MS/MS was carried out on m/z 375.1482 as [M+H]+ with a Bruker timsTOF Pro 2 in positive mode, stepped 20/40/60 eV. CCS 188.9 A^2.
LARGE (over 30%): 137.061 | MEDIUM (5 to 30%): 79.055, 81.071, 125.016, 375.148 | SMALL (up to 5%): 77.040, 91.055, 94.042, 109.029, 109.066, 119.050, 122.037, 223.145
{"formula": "C20H23ClN2O3", "smiles": "CC(C)c1occc1C(=O)N1CCN(C(=O)Cc2ccccc2Cl)CC1"}
